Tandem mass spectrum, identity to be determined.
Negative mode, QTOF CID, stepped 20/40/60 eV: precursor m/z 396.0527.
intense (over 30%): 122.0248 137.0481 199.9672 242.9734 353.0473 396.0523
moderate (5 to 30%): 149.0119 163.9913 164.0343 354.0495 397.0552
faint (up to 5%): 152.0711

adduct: [M-H]-
formula: C17H17Cl2N3O4
smiles: COc1ccc(OC)c(NC(=O)CNc2cc(C(N)=O)c(Cl)cc2Cl)c1
